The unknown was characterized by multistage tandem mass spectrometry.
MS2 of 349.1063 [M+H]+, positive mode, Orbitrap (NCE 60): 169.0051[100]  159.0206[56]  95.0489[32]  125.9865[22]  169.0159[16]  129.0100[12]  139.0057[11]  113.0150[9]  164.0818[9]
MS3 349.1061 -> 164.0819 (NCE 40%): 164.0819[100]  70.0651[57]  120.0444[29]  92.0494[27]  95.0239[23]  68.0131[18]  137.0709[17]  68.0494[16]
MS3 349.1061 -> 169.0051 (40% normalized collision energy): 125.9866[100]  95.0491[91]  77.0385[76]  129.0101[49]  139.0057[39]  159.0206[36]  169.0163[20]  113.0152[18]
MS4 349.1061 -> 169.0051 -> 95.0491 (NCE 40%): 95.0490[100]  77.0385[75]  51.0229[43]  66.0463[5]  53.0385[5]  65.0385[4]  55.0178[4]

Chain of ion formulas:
C16H18ClN4O3+ -(C8H8ClNO2)-> C8H10N3O+
C16H18ClN4O3+ -(C8H12N4O)-> C8H6ClO2+
Chemical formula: C16H17ClN4O3
Structure, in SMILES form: [nH]1cnc(N2CCC(NC(=O)c3ccc(Cl)c(OC)c3)C2)cc1=O
